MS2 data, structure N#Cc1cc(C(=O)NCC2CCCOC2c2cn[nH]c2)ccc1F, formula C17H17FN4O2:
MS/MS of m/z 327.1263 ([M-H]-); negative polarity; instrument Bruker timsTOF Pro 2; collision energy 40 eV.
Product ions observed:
Intense, >30%: 151.088 [C8H11N2O-]
Moderate, 5-30%: 106.054 [C6H6N2-],133.077 [C8H9N2-],120.026 [C7H3FN-]
Faint, <5%: 121.077 [C7H9N2-],163.031,100.019 [C7H2N-]
Collision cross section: 176.0
